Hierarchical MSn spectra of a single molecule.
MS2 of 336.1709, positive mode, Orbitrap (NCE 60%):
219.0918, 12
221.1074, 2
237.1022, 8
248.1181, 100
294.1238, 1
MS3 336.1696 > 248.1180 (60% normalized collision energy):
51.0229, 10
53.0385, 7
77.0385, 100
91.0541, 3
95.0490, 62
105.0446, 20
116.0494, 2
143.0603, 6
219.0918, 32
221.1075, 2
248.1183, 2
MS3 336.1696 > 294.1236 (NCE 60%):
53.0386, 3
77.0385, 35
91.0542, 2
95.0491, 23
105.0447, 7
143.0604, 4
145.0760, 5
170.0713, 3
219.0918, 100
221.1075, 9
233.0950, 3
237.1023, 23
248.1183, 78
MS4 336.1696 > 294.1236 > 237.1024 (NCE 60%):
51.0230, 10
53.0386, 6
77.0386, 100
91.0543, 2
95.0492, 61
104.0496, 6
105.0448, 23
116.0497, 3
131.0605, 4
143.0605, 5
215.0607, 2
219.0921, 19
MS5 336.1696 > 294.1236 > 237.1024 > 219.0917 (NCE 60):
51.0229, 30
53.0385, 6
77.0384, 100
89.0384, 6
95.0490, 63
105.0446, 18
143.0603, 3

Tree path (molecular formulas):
C20H22N3O2+ -(C4H8O2)-> C16H14N3+
C20H22N3O2+ -(C3H6)-> C17H16N3O2+ -(C2H3NO)-> C15H13N2O+ -(H2O)-> C15H11N2+
Ion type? [M+H]+. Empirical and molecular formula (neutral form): C20H21N3O2. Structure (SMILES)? Cc1ccc2nc(NCC(=O)OC(C)C)nc(-c3ccccc3)c2c1.
